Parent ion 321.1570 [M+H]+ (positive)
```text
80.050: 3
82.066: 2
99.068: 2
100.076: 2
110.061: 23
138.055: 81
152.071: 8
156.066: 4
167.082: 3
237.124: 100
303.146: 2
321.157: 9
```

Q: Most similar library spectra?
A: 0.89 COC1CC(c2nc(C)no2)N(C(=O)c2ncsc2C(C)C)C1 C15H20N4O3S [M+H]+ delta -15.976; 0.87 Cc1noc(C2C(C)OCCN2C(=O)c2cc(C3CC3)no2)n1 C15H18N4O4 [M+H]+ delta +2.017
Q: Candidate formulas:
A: C15H20N4O4 (+4.0 ppm), C13H22F2N4OS (+4.6 ppm), C15H21ClN6 (-5.9 ppm); 33 CHNOPSFCl formulas within 10 ppm
Q: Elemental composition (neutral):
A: C15H20N4O4
Q: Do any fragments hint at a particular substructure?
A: 100.076 = methylene-morpholinium
Q: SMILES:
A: CCCc1nc(C(=O)N2CCOC(C)C2c2nc(C)no2)co1
Q: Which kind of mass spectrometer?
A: Bruker timsTOF Pro 2
Q: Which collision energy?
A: stepped 20/40/60 eV
